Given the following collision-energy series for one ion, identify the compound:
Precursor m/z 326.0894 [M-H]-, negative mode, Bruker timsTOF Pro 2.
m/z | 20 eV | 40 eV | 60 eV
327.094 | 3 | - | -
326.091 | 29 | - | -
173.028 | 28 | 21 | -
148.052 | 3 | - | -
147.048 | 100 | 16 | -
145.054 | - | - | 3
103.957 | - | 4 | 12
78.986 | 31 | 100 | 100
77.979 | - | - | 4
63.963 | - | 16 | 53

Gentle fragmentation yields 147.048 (C6H11O2S-) as the main ion, while stronger fragmentation makes 78.986 (CH3O2S-) the main ion.
- MS2 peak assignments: 173.028 C7H9O3S-; 147.048 C6H11O2S-; 103.957 C2O3S-; 78.986 CH3O2S-; 63.963 O2S-
- Molecular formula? C15H21NO3S2
- Proposed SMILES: CSCc1ccc(NC(=O)CS(=O)(=O)C2CCCC2)cc1
